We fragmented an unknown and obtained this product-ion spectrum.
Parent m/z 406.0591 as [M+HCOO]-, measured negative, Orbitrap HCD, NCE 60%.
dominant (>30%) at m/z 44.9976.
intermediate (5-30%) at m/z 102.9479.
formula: C15H12ClF4N3O
groups: amide, benzene ring, imidazole, trifluoromethyl, aryl fluoride, aryl chloride
smiles: Cn1cc(C(F)(F)F)nc1-c1cc(C(=O)NC2CC2)c(Cl)cc1F
